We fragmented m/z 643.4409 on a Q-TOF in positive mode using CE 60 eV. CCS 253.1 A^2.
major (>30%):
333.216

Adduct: [2M+Na]+
Formula: C17H30N2O3
Precursor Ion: C34H60N4NaO6+
